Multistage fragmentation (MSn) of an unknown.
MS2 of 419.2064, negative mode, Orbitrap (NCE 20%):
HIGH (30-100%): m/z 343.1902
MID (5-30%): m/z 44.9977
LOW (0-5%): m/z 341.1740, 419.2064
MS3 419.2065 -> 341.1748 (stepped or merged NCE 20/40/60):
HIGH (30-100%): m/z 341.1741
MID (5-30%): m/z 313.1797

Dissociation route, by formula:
C23H31O7- -(C2H6O3)-> C21H25O4-
Which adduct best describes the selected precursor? [M+HCOO]-. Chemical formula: C22H30O5. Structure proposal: CC1CC2C(C(O)CC3(C)C2CCC3(O)C(=O)CO)C2(C)C=CC(=O)C=C12. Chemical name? methylprednisolone.
